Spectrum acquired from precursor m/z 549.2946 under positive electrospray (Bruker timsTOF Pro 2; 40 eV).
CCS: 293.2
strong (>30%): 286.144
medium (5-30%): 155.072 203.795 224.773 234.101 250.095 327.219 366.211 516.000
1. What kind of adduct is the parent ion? [2M+Na]+
2. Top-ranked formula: C15H21NO3
3. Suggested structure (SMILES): COCC1CN(C(=O)c2ccc(C)c(C)c2)CCO1
